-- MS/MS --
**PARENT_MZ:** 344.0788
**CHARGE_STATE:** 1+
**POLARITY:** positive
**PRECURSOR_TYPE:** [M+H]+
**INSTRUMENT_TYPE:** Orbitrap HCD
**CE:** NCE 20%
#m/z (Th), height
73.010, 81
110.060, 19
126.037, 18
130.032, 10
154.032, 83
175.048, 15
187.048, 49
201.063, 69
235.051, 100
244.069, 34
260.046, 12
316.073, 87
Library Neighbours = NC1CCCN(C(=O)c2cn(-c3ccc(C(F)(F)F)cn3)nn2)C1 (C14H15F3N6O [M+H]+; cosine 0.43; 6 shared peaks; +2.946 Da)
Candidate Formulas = C13H12F3N5OS (+0.2 ppm), C11H15ClN7O2P (+0.5 ppm), C18H9N5O3 (+2.9 ppm), C9H16Cl2FN7O2 (-3.3 ppm); 46 CHNOPSFCl formulas within 5 ppm
Formula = C13H12F3N5OS
Smiles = Cc1nnsc1C(=O)NC1CN(c2cc(C(F)(F)F)ccn2)C1
